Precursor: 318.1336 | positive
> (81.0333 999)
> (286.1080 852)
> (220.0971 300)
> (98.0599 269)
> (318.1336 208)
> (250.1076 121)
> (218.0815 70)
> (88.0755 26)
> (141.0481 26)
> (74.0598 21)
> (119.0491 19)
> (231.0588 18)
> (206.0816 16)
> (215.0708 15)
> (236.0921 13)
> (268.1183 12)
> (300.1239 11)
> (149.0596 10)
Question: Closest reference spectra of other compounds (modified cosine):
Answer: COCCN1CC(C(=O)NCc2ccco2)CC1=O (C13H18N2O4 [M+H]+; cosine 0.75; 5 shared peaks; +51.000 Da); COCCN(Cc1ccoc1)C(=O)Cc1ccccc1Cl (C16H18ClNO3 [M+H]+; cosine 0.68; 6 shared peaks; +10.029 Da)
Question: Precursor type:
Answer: [M+H]+
Question: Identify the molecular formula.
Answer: C17H19NO5
Question: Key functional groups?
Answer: amide; methoxy; benzene ring; furan
Question: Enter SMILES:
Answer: COCCN(Cc1ccoc1)C(=O)C1COc2ccccc2O1
Question: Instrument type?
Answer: Orbitrap ID-X
Question: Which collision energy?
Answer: NCE 15
